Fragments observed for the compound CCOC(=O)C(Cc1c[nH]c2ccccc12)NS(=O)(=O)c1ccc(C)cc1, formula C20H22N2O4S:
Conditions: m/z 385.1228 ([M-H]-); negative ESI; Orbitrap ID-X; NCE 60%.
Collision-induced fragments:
155.016 | 100%
63.962 | 51%
91.054 | 21%
170.027 | 6%
107.049 | 6%
106.065 | 5%
